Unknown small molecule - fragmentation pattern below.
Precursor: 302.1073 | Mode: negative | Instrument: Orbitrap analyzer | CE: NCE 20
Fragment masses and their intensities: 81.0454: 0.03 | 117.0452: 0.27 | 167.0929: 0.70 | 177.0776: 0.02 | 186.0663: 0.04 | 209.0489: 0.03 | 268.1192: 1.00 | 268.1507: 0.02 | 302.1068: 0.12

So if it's [M-H]-, the molecule itself is 302.1073 + 1.0073 = 303.1146 Da.
Even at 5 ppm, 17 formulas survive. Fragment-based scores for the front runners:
C11H15F2N5O3 +0.9 ppm, 48%
C14H17N5OS -2.7 ppm, 99%
C14H14FN5O2 +4.7 ppm, 50%
Consensus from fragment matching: C14H17N5OS (-2.7 ppm error, RDBE 9).
Assigned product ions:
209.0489 C8H9N4OS-, loss of C6H7N
167.0929 C7H11N4O-, loss of C7H5NS
117.0452 C7H5N2-, loss of C7H11N3OS
81.0454 C4H5N2-, loss of C10H11N3OS
Structural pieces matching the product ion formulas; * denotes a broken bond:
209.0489 *C(=S)NNC(=O)CCn1cc(C)cn1
167.0929 *NNC(=O)CCn1cc(C)cn1
81.0454 *n1cc(C)cn1
Everything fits Cc1cnn(CCC(=O)NNC(=S)Nc2ccccc2)c1, a C14H17N5OS molecule.
